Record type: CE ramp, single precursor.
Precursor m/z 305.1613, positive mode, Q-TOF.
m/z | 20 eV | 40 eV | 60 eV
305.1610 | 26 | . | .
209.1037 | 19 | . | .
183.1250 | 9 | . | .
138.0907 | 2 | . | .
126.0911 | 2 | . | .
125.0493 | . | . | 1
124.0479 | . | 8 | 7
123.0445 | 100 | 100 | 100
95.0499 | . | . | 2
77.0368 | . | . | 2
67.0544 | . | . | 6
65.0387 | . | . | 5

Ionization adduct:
[M+H]+
Peak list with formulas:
209.1037 C9H13N4O2+, 123.0445 C7H7O2+
Which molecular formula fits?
C15H20N4O3
Which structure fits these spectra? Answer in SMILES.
C1C(c2cn(C)nn2)C(OC)CN1C(=O)c1c(C)coc1C
